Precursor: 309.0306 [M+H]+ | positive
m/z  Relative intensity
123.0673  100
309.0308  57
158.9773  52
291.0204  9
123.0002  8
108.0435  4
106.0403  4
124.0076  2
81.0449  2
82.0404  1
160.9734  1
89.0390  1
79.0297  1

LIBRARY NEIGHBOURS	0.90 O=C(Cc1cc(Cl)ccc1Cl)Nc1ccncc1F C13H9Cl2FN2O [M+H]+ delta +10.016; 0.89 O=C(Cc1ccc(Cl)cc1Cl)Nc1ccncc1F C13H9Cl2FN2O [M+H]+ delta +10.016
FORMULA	C13H10Cl2N4O
FRAGMENTS	291.0204 C13H9Cl2N4+, 158.9773 C7H5Cl2+, 123.0673 C5H7N4+
RDBE	10
SMILES	Cn1cc(C#N)c(NC(=O)Cc2cccc(Cl)c2Cl)n1
NAME	N-(4-cyano-1-methyl-1H-pyrazol-3-yl)-2-(2,3-dichlorophenyl)acetamide
INSTRUMENT	Bruker timsTOF Pro 2
COLLISION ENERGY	20/40/60 eV combined
CCS	165.5
